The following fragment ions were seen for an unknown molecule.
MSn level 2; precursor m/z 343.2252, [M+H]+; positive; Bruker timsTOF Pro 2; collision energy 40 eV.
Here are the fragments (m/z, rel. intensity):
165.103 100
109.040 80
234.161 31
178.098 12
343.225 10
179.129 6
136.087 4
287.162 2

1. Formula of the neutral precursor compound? C18H26N6O
2. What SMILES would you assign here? Cc1nccc(N2CCN(C(=O)c3cnn(CC(C)C)c3C)CC2)n1
